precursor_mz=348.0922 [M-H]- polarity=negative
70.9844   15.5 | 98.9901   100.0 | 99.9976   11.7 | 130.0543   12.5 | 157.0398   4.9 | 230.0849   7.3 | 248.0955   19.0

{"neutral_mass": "349.0997", "formula": "C18H15N5OS", "fragments": "230.0849 C16H10N2-, 130.0543 C8H6N2-, 99.9976 C2H2N3S-", "smiles": "Cc1ccc(C#N)cc1NC(=O)c1ccc(CSc2nnc[nH]2)cc1", "instrument": "Bruker timsTOF Pro 2", "collision_energy": "40 eV", "ccs": "180.3"}
